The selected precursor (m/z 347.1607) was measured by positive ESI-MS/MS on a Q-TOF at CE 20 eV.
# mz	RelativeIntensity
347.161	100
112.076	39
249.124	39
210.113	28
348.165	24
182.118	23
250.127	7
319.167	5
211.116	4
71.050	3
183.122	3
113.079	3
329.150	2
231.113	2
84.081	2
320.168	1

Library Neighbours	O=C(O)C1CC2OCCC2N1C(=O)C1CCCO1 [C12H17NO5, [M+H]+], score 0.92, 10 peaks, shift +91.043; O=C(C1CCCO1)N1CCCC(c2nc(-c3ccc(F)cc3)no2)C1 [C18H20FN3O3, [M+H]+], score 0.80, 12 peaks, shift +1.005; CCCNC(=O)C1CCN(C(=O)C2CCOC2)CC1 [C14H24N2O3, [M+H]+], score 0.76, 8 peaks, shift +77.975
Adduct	[M+H]+
Neutral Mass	346.1529
Formula	C18H22N2O5
Groups	amide; benzene ring; piperidine
Smiles	O=C(Nc1ccc2c(c1)OCO2)C1CCN(C(=O)C2CCCO2)CC1
